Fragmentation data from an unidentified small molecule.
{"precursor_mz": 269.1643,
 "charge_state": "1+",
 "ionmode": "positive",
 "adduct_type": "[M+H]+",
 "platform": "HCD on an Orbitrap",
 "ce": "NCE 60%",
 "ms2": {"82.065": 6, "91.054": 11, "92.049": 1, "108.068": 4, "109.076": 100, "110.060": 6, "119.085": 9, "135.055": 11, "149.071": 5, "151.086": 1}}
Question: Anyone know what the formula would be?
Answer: C17H20N2O
Question: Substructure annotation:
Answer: amide; benzene ring; pyridine
Question: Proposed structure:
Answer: Cc1ccncc1NC(=O)CC(C)(C)c1ccccc1
